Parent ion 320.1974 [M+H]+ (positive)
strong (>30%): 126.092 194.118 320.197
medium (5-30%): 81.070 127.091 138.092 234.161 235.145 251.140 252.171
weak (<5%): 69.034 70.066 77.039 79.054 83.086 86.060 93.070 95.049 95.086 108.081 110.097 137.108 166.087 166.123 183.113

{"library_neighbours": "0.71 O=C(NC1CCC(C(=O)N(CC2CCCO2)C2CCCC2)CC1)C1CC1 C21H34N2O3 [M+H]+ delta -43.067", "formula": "C17H25N3O3", "fragments": "252.171 C13H22N3O2+; 251.140 C13H19N2O3+; 235.145 C13H19N2O2+; 234.161 C13H20N3O+; 194.118 C11H16NO2+; 138.092 C8H12NO+; 126.092 C7H12NO+; 81.070 C6H9+", "smiles": "O=C(NC1CCC(C(=O)N2CC(=O)N(C3CC3)C2)CC1)C1CC1", "instrument": "Bruker timsTOF Pro 2", "collision_energy": "stepped 20/40/60 eV", "ccs": "185.3"}
